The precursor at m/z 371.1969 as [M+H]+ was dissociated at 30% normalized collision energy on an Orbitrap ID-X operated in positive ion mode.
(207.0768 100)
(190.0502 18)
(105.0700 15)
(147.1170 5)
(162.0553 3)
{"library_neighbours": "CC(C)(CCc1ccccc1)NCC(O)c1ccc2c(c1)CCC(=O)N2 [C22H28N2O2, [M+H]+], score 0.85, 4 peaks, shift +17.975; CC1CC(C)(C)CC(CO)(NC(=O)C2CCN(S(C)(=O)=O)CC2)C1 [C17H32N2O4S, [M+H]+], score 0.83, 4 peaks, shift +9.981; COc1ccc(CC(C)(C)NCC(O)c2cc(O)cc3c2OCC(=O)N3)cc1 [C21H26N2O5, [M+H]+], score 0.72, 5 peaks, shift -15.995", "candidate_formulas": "C12H28FN6O4P (+0.7 ppm), C21H26N2O4 (+1.0 ppm), C11H24F2N8O4 (+2.1 ppm), C14H23F5N6 (-2.2 ppm); 28 CHNOPSFCl formulas within 5 ppm", "formula": "C21H26N2O4", "class": "Benzoxazines / Benzoxazinones", "smiles": "Cc1ccccc1CC(C)(C)NCC(O)c1ccc(O)c2c1OCC(=O)N2"}
